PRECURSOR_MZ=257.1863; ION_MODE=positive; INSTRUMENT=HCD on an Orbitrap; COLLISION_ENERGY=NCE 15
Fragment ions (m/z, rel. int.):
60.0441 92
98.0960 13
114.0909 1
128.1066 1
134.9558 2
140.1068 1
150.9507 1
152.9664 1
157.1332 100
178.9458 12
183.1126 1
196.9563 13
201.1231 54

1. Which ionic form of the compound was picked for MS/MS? [M+H]+
2. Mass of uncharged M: 256.1787
3. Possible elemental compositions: C13H24N2O3 (+1.3 ppm)
4. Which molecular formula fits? C13H24N2O3
5. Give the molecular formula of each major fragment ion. 201.1231 C9H17N2O3+; 157.1332 C8H17N2O+; 60.0441 C2H6NO+
6. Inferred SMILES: CC(C)(C)OC(=O)N1CCC2(CC1)CC(N)CO2
